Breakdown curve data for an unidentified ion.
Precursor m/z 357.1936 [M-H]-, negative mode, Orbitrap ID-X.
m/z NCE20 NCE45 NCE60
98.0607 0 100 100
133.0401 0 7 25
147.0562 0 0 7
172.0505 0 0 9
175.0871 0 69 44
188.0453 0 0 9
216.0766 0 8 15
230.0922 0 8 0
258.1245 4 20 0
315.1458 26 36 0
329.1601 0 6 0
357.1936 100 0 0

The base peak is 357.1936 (C19H25N4O3-) when the collision energy is low and 98.0607 (C5H8NO-) when it is high.
FORMULA: C19H26N4O3
SMILES: CC(CNC(=O)c1ccc2c(c1)NC(=O)CCN2C)N1CCCCC1=O
